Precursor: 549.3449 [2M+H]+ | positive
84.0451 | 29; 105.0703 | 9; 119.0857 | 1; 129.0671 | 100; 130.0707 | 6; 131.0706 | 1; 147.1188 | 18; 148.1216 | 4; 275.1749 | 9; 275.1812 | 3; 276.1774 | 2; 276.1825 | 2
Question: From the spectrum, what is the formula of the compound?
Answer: C16H22N2O2
Question: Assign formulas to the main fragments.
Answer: 147.1188 C11H15+, 129.0671 C5H9N2O2+, 84.0451 C4H6NO+
Question: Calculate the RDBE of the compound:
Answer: 7
Question: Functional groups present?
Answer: amide; lactam; benzene ring
Question: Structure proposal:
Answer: C1CC(=O)NC1C(=O)NC(C)(C)Cc1ccccc1C
Question: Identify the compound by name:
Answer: N-[2-methyl-1-(2-methylphenyl)propan-2-yl]-5-oxopyrrolidine-2-carboxamide
Question: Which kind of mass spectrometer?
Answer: Bruker timsTOF Pro 2
Question: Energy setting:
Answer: 40 eV
Question: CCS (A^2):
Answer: 228.2
